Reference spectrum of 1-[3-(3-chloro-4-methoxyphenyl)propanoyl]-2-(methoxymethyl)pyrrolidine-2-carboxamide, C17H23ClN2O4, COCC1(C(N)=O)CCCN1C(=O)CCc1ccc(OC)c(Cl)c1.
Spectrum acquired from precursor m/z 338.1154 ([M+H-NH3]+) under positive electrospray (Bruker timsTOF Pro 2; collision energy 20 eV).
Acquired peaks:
114.092 <1.00>
161.099 <0.08>
163.039 <0.15>
163.043 <0.05>
203.117 <0.10>
